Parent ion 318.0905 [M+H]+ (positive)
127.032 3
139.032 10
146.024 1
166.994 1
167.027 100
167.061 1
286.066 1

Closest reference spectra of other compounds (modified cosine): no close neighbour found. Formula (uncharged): C15H15N3O3S. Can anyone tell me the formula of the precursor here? C15H16N3O3S+. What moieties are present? ester; amide; methoxy; thioether; benzene ring; pyrimidine. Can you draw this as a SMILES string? Cc1ccnc(SCC(=O)Nc2ccccc2C(=O)OC)n1. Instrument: Orbitrap ID-X. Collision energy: NCE 20.
